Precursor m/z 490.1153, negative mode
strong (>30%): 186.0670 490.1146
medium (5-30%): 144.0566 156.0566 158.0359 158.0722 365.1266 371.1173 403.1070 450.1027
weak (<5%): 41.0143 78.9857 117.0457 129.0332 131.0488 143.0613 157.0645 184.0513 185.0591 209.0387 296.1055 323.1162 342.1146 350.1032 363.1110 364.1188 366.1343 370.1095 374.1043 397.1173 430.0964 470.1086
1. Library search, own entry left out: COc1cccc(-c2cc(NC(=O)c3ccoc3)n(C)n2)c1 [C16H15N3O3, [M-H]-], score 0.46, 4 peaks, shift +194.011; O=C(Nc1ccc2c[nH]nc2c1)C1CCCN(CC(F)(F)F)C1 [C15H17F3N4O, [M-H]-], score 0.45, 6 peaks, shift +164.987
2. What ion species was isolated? [M-H]-
3. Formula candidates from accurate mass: C22H20F3N5O3S (-2.7 ppm), C11H25F4N7O6S2 (-3.7 ppm), C21H30ClNO6S2 (+4.6 ppm); 200 CHNOPSFCl formulas within 5 ppm
4. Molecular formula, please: C22H20F3N5O3S
5. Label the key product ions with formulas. 470.1086 C22H18F2N5O3S-; 450.1027 C22H17FN5O3S-
6. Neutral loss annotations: FH (hydrogen fluoride) to 470.1086
7. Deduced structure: CS(=O)(=O)c1cccc(CNc2nc(Nc3ccc4c(c3)CCC(=O)N4)ncc2C(F)(F)F)c1
8. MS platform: Orbitrap ID-X, MSn scans merged into one pseudo-MS2
9. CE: NCE 20/40/45/60 merged
